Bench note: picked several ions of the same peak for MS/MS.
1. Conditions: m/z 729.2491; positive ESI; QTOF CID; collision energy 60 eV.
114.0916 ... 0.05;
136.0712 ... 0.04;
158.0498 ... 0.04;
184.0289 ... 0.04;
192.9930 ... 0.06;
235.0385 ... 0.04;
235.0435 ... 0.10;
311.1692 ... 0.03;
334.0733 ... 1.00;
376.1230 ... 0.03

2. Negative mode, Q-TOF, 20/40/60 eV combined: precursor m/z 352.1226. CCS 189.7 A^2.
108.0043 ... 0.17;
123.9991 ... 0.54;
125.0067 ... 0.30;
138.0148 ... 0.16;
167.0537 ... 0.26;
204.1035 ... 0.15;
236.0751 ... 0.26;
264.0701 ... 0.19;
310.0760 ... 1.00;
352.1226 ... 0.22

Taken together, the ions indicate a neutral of 353.1299 from 729.2491 as [2M+Na]+, 353.1299 from 352.1226 as [M-H]-.
- What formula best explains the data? C17H23NO5S
- For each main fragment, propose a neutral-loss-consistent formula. from the [M-H]- precursor, 310.0760 C14H16NO5S-, 236.0751 C12H14NO2S-, 167.0537 C9H11OS-, 125.0067 C6H5OS-, 123.9991 C6H4OS-
- Connectivity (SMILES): CC(C)S(=O)c1ccc(C(=O)N(CC(=O)O)C2CCOCC2)cc1
